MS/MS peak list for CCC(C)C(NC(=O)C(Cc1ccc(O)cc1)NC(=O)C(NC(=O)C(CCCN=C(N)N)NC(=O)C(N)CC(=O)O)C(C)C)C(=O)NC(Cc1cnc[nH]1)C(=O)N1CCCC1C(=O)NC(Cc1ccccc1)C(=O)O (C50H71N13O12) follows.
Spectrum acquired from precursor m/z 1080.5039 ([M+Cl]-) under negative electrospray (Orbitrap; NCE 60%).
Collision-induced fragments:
113.072=100
155.083=67
96.009=46 "C4H2NO2-"
261.125=45
217.135=42 "C13H17N2O-"
169.099=42
119.051=41 "C8H7O-"
141.067=39
